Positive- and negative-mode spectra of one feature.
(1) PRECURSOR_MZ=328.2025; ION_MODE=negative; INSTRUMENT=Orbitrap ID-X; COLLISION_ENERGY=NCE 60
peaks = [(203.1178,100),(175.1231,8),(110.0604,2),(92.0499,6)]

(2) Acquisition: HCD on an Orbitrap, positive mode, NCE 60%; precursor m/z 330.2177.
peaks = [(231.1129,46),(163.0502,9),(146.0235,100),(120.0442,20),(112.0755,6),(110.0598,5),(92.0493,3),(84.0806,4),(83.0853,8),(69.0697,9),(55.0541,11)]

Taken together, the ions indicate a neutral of 329.2098 from 328.2025 as [M-H]-; 329.2104 from 330.2177 as [M+H]+.
FORMULA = C19H27N3O2
FRAGMENTS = from the [M+H]+ precursor, 231.1129 C13H15N2O2+, 163.0502 C8H7N2O2+, 146.0235 C8H4NO2+, 120.0442 C7H6NO+, 55.0541 C4H7+
SMILES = O=C(c1cccc(NC(=O)NC2CCCCC2)c1)N1CCCCC1
NAME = N-cyclohexyl-N'-[3-(1-piperidinylcarbonyl)phenyl]urea
